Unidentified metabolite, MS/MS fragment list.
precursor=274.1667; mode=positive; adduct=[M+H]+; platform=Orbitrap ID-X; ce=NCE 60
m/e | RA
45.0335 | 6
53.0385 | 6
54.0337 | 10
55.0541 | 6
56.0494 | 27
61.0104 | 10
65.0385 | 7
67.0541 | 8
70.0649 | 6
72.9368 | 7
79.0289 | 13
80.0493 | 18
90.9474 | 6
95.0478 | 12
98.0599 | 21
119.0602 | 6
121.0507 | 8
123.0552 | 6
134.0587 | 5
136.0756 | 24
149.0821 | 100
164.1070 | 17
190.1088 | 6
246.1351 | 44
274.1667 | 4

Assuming [M+H]+, subtracting the adduct gives 274.1667 - 1.0073 = 273.1594 Da for the neutral.
Candidates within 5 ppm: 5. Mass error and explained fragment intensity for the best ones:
C6H21ClFN9 +0.6 ppm, 11%
C14H19N5O +1.7 ppm, 94%
C11H20FN5O2 -2.5 ppm, 49%
C14H27NS2 +3.4 ppm, 26%
C12H24N3O2P -4.4 ppm, 49%
With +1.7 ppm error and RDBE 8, C14H19N5O fits the fragments better than the alternatives.
Assigned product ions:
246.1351 C12H16N5O+, loss of ethylene (C2H4)
149.0821 C7H9N4+, loss of C7H11NO
98.0599 C5H8NO+, loss of C9H12N4
80.0493 C5H6N+, loss of C9H14N4O
67.0541 C5H7+, loss of C9H13N5O
56.0494 C3H6N+, loss of C11H14N4O
54.0337 C3H4N+, loss of C11H16N4O
Everything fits CCc1nnc2ccc(N3CCOC4(CCC4)C3)nn12, a C14H19N5O molecule.
